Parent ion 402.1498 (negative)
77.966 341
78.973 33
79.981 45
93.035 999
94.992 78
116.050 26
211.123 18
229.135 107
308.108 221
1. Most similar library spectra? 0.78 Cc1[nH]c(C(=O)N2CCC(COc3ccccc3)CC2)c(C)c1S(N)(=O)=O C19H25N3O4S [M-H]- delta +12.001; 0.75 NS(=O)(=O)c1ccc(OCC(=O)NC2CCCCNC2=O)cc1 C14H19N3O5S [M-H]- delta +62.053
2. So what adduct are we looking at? [M-H]-
3. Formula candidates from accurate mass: C20H25N3O4S (+1.2 ppm), C10H20F3N9O5 (+7.8 ppm), C17H26ClF4NO3 (+8.3 ppm), C16H27FN5O2PS (-9.0 ppm); 120 CHNOPSFCl formulas within 10 ppm
4. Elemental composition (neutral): C20H25N3O4S
5. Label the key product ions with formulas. 308.108 C14H18N3O3S-, 93.035 C6H5O-, 77.966 NO2S-
6. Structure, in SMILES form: NS(=O)(=O)N1CCC(C(=O)NCc2ccccc2COc2ccccc2)CC1
7. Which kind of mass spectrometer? Bruker timsTOF Pro 2
8. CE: 40 eV
9. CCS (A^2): 193.8
